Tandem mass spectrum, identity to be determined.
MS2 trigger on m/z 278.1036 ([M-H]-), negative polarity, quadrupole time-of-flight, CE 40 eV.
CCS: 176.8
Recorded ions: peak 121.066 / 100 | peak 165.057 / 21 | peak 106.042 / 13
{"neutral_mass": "279.1107", "precursor_ion": "C14H16NO5-", "formula": "C14H17NO5", "smiles": "COc1ccc(C(=O)N2CCOCC2C(=O)O)c(C)c1"}
